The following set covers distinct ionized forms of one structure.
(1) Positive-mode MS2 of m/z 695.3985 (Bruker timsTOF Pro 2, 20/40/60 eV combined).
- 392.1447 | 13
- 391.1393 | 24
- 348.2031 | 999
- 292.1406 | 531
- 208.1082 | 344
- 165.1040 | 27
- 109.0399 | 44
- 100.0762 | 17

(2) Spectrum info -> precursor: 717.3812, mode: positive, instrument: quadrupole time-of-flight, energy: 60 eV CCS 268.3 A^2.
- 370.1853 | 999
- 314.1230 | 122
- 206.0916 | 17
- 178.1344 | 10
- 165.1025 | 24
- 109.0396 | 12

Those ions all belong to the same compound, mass 347.1956 from 695.3985 as [2M+H]+, 347.1960 from 717.3812 as [2M+Na]+.
formula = C17H25N5O3
fragments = from the [2M+H]+ precursor, 348.2031 C17H26N5O3+; 292.1406 C13H18N5O3+; 208.1082 C10H14N3O2+; 109.0399 C5H5N2O+
smiles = COC1CC(c2nc(C)no2)N(C(=O)c2cc(C)n(C(C)(C)C)n2)C1
